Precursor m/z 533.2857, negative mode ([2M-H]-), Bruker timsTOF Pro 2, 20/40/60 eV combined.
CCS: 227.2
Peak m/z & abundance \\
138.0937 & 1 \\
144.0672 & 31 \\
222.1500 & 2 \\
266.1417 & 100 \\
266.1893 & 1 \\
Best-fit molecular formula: C14H21NO4. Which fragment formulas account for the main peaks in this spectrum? 266.1417 C14H20NO4-; 144.0672 C6H10NO3-. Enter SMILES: O=C(CC1=CCCCC1)NC1(C(=O)O)CCOCC1.
